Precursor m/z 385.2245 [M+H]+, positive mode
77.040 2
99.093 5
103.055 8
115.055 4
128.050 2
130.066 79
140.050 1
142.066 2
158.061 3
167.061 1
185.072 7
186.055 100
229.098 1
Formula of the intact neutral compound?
C21H28N4O3
Annotate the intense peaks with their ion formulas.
186.055 C11H8NO2+, 185.072 C11H9N2O+, 130.066 C9H8N+, 99.093 C5H11N2+
Structure, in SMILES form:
CCC(C)NC(=O)CN1CCN(C(=O)c2c(O)nc3ccccc3c2C)CC1
Instrument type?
Bruker timsTOF Pro 2
Energy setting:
60 eV
Collision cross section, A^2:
198.7
